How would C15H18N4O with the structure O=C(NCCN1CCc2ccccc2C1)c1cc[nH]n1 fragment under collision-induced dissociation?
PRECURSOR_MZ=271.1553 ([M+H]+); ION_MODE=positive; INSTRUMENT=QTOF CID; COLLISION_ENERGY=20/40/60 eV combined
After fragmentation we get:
large (above 30% of base peak): 94.040	95.024	138.067	271.156 | small (below 5%): 160.112
